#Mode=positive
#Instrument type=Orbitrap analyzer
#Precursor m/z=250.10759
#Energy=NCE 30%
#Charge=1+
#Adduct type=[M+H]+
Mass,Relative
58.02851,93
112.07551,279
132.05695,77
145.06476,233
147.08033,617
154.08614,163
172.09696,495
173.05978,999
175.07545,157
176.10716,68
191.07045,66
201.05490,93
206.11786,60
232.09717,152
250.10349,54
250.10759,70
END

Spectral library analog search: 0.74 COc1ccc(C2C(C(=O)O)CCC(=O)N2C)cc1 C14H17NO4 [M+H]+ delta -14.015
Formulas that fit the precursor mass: C13H15NO4 (+0.8 ppm), C11H17F2NOS (+1.7 ppm), C10H16FNO5 (-3.8 ppm), C8H16ClN5O2 (+4.3 ppm), C7H16N5O3P (+5.0 ppm); 6 CHNOPSFCl formulas within 5 ppm
Determine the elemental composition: C13H15NO4
NEUTRAL_LOSSES: H2O (water) to 232.09717
Can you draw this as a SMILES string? COc1cccc(C2C(C(=O)O)CC(=O)N2C)c1
